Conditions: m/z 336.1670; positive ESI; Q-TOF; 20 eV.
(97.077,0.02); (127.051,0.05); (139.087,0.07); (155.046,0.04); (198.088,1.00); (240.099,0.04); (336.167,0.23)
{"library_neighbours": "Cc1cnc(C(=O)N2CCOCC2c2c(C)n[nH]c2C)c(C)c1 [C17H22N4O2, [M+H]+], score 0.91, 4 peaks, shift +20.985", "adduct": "[M+H]+", "formula": "C15H21N5O4", "precursor_ion": "C15H22N5O4+", "smiles": "Cc1n[nH]c(C)c1C1COCCN1C(=O)CN1C(=O)CN(C)C1=O"}
